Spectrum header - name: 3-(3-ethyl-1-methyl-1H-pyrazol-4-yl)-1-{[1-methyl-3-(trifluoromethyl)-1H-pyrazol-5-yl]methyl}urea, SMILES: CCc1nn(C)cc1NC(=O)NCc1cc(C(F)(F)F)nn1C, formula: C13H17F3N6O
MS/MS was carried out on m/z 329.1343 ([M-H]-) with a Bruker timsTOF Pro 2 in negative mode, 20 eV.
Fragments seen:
strong (>30%): 329.1354 204.0388 149.0330
medium (5-30%): 176.0438 150.0665 124.0875
